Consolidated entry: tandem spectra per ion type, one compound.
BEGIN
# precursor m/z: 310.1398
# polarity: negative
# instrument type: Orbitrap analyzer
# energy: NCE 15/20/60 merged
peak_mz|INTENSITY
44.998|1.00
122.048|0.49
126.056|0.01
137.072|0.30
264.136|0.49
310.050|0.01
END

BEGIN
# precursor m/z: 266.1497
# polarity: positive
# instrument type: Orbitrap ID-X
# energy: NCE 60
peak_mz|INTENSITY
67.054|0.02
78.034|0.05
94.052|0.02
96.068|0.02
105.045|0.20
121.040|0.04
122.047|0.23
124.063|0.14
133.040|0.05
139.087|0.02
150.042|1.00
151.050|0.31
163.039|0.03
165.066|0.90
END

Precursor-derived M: 265.1416 from 310.1398 as [M+HCOO]-; 265.1424 from 266.1497 as [M+H]+.
Formula: C13H19N3O3
Fragments: from the [M+HCOO]- precursor, 264.136 C13H18N3O3-, 137.072 C7H9N2O-, 122.048 C6H6N2O-
Name: 1-(6-methoxy-2-methylpyridin-3-yl)-3-[(oxolan-2-yl)methyl]urea
Smiles: COc1ccc(NC(=O)NCC2CCCO2)c(C)n1
